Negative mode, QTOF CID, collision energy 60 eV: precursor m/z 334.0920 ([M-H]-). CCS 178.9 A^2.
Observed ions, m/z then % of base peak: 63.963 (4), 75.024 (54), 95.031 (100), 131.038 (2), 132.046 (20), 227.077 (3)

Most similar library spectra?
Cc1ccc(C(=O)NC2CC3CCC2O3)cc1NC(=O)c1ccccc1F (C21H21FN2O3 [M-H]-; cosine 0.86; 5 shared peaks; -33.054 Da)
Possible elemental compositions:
C17H18FNO3S (+0.4 ppm), C8H19ClFN5O6 (-4.5 ppm), C11H14N9O2P (-4.6 ppm), C10H23Cl2N3O5 (-6.6 ppm), C15H17F4NOS (+7.7 ppm); 68 CHNOPSFCl formulas within 10 ppm
Molecular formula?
C17H18FNO3S
Main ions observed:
132.046 C8H6NO-; 95.031 C6H4F-; 75.024 C6H3-; 63.963 O2S-
Groups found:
amide; sulfone; benzene ring; aryl fluoride
Any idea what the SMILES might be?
c1ccc(NC(=O)c2cccc(F)c2)cc1CS(=O)(=O)C(C)C
